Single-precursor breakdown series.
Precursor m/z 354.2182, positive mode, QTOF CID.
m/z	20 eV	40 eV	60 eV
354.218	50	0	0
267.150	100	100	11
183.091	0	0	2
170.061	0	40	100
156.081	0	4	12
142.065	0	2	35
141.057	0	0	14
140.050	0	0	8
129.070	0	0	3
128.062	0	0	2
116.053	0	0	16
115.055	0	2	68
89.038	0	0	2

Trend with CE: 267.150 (C17H19N2O+) dominant early, 170.061 (C11H8NO+) dominant late.
Question: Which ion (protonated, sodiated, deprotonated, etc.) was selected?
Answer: [M+H]+
Question: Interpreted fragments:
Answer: 267.150 C17H19N2O+; 170.061 C11H8NO+; 156.081 C11H10N+; 142.065 C10H8N+; 141.057 C10H7N+; 115.055 C9H7+
Question: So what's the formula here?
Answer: C21H27N3O2
Question: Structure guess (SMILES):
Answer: N#CC1(c2ccc(C(=O)N3CCCCC3CN3CCOCC3)cc2)CC1
